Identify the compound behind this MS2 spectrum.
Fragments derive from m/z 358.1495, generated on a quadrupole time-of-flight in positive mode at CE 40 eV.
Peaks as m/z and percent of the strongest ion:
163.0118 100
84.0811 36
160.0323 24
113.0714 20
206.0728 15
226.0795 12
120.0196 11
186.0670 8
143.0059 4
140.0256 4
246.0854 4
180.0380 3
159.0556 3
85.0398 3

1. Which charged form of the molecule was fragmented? [M+H]+
2. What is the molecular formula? C15H18F3N5O2
3. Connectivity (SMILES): CCn1cc(OC2CCCC2NC(=O)c2[nH]ncc2C(F)(F)F)cn1
